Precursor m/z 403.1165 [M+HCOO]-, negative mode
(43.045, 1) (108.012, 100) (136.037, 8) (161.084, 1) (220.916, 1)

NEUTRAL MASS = 358.1174
FORMULA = C13H21F3N2O4S
PRECURSOR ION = C14H22F3N2O6S-
SMILES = CN(C)S(=O)(=O)C1CN(C(=O)C(O)C2CCC2)CC1C(F)(F)F
INSTRUMENT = Bruker timsTOF Pro 2
COLLISION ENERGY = 40 eV
CCS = 179.9
